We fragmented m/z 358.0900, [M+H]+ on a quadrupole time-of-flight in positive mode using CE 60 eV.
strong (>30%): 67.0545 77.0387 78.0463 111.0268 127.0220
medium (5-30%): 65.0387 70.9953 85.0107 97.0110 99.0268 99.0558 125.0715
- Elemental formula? C14H19N3O4S2
- Moieties: sulfonamide, morpholine, thiophene
- What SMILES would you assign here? CCc1nnc(C2CN(S(=O)(=O)c3cc(C)sc3C)CCO2)o1
